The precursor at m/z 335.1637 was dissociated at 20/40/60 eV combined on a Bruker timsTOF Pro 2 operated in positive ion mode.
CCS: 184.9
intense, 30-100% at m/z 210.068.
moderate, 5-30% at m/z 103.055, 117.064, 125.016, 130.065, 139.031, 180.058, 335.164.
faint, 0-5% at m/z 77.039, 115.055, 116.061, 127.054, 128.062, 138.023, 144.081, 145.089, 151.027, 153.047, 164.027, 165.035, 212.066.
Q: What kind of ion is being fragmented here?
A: [M+H]+
Q: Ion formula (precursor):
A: C17H24ClN4O+
Q: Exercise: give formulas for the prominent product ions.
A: 210.068 C11H13ClNO+, 180.058 C10H11ClN+, 145.089 C10H11N+, 144.081 C10H10N+, 139.031 C8H8Cl+, 130.065 C9H8N+, 125.016 C7H6Cl+, 103.055 C8H7+
Q: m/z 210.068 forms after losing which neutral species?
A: C6H11N3
Q: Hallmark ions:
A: 125.016 = chlorobenzyl
Q: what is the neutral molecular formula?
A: C17H23ClN4O
Q: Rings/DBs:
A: 8
Q: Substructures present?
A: tertiary amine; benzene ring; morpholine; aryl chloride
Q: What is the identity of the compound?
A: 2-(3-chlorophenyl)-4-{[1-(2-methylpropyl)-1H-1,2,4-triazol-5-yl]methyl}morpholine
Q: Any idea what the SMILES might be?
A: CC(C)Cn1ncnc1CN1CCOC(c2cccc(Cl)c2)C1
